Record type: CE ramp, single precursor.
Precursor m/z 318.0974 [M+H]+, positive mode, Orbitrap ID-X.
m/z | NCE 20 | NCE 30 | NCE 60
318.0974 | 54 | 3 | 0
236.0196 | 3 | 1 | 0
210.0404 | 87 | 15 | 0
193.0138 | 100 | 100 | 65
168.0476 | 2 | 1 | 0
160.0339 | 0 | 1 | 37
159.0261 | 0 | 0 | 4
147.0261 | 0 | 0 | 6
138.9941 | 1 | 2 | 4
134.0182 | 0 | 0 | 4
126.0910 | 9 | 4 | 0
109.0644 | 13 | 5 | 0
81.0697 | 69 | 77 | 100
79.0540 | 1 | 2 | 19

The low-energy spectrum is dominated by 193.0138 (C10H9S2+), the high-energy spectrum by 81.0697 (C6H9+).
1. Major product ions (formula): 210.0404 C10H12NS2+; 193.0138 C10H9S2+; 109.0644 C7H9O+; 81.0697 C6H9+; 79.0540 C6H7+
2. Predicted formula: C17H19NOS2
3. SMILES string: O=C(NCCc1ccc(-c2cccs2)s1)C1CC=CCC1
4. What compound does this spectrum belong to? N-(2-{[2,2'-bithiophene]-5-yl}ethyl)cyclohex-3-ene-1-carboxamide
